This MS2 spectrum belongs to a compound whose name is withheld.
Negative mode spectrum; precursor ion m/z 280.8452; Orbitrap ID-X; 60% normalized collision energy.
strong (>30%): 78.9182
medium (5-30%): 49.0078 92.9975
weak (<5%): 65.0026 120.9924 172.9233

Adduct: [M-H]-
Formula: C6H4Br2O3
Class: Benzenoids / Phenols
Name: 2,4-dibromobenzene-1,3,5-triol
Smiles: Oc1cc(O)c(Br)c(O)c1Br
